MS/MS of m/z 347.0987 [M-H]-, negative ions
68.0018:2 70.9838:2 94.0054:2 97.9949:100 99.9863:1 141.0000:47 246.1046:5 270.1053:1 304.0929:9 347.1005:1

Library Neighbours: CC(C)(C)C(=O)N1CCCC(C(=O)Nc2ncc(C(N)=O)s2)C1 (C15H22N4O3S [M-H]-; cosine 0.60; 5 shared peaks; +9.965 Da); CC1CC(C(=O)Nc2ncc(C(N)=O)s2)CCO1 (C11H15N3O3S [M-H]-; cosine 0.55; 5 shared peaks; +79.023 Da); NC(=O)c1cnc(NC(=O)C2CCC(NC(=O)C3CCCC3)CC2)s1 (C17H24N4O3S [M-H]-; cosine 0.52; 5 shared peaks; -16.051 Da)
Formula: C16H17FN4O2S
Precursor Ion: C16H16FN4O2S-
Smiles: NC(=O)c1csc(NC2CCN(C(=O)c3ccccc3F)CC2)n1
Instrument: Bruker timsTOF Pro 2
Collision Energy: 40 eV
Ccs: 186.5
